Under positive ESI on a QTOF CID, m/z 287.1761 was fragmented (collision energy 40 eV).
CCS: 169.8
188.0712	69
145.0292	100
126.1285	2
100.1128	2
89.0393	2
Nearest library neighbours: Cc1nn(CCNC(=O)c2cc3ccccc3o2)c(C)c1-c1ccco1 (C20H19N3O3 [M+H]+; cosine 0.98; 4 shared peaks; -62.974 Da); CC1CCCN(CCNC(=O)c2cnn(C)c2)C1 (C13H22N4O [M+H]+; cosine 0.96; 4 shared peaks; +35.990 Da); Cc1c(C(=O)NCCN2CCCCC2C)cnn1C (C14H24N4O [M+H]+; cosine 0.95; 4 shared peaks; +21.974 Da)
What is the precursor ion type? [M+H]+
Candidate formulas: C12H25F3N2S (-0.8 ppm), C17H22N2O2 (+2.4 ppm), C10H19FN8O (+7.8 ppm); 16 CHNOPSFCl formulas within 10 ppm
Determine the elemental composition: C17H22N2O2
Which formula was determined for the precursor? C17H23N2O2+
Product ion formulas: 188.0712 C11H10NO2+; 145.0292 C9H5O2+
In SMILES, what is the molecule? c1ccc2c(C(=O)NCCN3CCCCC3C)coc2c1
